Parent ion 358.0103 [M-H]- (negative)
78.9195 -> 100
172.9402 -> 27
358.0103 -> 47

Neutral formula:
C14H15BrFNO4
Can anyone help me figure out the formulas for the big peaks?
172.9402 C6H3BrF-, 78.9195 Br-
Which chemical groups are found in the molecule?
carboxylic acid; amide; benzene ring; aryl fluoride; aryl bromide
SMILES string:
O=C(O)CN(C(=O)c1cc(F)ccc1Br)C1CCOCC1
Instrument:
Bruker timsTOF Pro 2
Energy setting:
stepped 20/40/60 eV
CCS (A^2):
170.8
